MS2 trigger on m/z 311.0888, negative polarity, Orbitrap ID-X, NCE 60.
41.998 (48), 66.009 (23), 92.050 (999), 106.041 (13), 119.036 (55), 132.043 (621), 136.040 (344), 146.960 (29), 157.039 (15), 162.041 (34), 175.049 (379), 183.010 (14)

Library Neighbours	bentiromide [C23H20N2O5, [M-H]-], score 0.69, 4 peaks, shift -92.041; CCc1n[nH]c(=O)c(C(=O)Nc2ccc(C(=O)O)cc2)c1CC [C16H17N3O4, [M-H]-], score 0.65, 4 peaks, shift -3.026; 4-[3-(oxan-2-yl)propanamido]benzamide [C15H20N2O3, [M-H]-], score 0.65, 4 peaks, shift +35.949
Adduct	[M-H]-
Neutral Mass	312.0971
Formula	C14H12N6O3
Class	Pteridines and derivatives
Smiles	Nc1nc(=O)c2nc(CNc3ccc(C(=O)O)cc3)cnc2[nH]1
